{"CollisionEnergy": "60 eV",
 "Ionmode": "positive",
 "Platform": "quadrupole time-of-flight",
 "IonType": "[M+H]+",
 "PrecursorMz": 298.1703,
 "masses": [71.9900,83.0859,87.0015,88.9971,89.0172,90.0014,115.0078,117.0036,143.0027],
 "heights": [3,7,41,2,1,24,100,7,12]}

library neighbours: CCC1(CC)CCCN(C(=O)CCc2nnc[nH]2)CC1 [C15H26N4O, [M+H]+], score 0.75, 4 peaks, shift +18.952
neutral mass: 297.1623
formula: C13H23N5OS
precursor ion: C13H24N5OS+
smiles: CC(C)(C)NC(=O)CSc1nnnn1C1CCCCC1
